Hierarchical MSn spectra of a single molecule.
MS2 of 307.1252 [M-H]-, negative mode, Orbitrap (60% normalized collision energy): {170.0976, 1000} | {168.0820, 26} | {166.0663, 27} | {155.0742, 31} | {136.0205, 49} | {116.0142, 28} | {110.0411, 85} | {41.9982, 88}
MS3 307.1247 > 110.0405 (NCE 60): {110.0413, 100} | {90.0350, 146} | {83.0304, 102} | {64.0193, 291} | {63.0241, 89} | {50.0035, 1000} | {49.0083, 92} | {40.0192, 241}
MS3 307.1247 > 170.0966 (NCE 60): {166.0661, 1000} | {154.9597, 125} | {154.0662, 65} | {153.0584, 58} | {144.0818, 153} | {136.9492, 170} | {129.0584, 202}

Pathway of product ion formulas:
C19H16FN2O- -(C13H11NO)-> C6H5FN-
C19H16FN2O- -(C7H4FNO)-> C12H12N-
{"formula": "C19H17FN2O", "smiles": "CCc1nc2ccccc2c(C(=O)Nc2ccc(F)cc2)c1C", "name": "2-ethyl-N-(4-fluorophenyl)-3-methylquinoline-4-carboxamide"}
